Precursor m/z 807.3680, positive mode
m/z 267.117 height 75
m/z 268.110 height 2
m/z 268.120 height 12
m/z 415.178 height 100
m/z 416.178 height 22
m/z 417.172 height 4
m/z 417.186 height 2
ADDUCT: [2M+Na]+
FORMULA: C19H28N4O3S
GROUPS: tertiary amine, sulfonamide, benzene ring, piperazine
SMILES: CC(C)(C)c1nc(CN2CCN(S(=O)(=O)c3cc(C)ccc3C)CC2)no1
INSTRUMENT: Bruker timsTOF Pro 2
COLLISION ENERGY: stepped 20/40/60 eV
CCS: 278.4
